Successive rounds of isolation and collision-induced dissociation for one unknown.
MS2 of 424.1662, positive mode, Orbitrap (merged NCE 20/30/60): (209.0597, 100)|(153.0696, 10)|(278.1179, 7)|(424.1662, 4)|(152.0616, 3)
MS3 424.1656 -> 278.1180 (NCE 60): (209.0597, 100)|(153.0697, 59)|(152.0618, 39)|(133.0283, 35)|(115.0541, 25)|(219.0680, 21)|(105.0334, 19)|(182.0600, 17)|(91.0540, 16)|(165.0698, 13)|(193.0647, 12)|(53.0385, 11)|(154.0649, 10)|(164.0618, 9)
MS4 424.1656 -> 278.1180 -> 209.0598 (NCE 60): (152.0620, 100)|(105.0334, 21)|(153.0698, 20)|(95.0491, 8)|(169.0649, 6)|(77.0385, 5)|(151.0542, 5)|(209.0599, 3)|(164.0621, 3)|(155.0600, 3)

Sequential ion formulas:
C26H22N3O3+ -(C8H6N2O)-> C18H16NO2+ -(C4H7N)-> C14H9O2+
ADDUCT: [M+H]+
FORMULA: C26H21N3O3
SMILES: C(=O)(c1ccccc1C(=O)c1ccccc1)N1CCC(Oc2cnc3ccccc3n2)C1
